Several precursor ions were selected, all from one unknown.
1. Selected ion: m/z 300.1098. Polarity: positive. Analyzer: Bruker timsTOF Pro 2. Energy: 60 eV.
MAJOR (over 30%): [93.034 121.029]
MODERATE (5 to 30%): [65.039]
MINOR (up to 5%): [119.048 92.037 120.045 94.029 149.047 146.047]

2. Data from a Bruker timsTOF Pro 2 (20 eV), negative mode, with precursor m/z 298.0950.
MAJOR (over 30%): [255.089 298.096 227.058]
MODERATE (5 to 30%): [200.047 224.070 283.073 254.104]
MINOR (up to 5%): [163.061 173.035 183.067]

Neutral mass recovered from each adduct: 299.1025 from 300.1098 as [M+H]+; 299.1023 from 298.0950 as [M-H]-.
{"formula": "C14H13N5O3", "fragments": "from the [M-H]- precursor, 283.073 C13H9N5O3-; 255.089 C13H11N4O2-; 254.104 C13H12N5O-", "smiles": "COCc1ncc(-c2noc(-c3cccc(O)c3)n2)c(N)n1"}
